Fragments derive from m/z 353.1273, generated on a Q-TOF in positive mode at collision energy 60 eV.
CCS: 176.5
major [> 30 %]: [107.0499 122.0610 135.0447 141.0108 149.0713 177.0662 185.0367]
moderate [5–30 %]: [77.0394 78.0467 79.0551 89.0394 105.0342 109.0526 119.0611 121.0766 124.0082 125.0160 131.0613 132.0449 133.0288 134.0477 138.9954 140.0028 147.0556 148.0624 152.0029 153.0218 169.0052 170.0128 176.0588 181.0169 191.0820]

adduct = [M+H]+
formula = C17H21ClN2O4
smiles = COc1ccc(Cc2noc(C3CCOC(C)C3)n2)c(Cl)c1OC
